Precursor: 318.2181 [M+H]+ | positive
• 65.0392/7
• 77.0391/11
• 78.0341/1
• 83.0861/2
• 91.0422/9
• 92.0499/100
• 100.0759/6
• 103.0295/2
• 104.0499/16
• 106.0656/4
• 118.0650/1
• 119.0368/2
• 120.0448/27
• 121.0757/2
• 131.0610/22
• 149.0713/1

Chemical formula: C18H27N3O2. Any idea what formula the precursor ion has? C18H28N3O2+. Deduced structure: CC(C)(CNC(=O)c1ccc(CN2CCOCC2)cn1)C1CC1. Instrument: Bruker timsTOF Pro 2. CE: 60 eV. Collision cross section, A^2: 194.2.
